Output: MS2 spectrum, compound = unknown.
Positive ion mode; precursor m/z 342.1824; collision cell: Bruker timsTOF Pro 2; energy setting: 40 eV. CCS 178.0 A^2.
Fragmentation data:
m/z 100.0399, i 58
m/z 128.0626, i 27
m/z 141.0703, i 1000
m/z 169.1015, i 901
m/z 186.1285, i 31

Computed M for [M+H]+: 342.1824 - 1.0073 = 341.1751
41 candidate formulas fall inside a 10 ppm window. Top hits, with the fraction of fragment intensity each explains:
C19H23N3O3 +3.5 ppm, 100%
C9H21F2N9O3 +4.6 ppm, 100%
C13H24N7O2P +6.5 ppm, 100%
C12H20FN9O2 +8.0 ppm, 100%
Rather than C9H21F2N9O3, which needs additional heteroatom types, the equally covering C19H23N3O3 is selected (+3.5 ppm, RDBE 10).
Peak-by-peak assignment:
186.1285 C13H16N+, loss of C6H8N2O3
169.1015 C13H13+, loss of C6H11N3O3
141.0703 C11H9+, loss of C8H15N3O3
100.0399 C4H6NO2+, loss of C15H18N2O
Observed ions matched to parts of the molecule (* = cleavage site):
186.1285 *NC(C)Cc1ccc2ccccc2c1
169.1015 *C(C)Cc1ccc2ccccc2c1
141.0703 *Cc1ccc2ccccc2c1
100.0399 *C(=O)CNC(C)=O
Solution: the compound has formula C19H23N3O3 and SMILES CC(=O)NCC(=O)NCC(=O)NC(C)Cc1ccc2ccccc2c1.
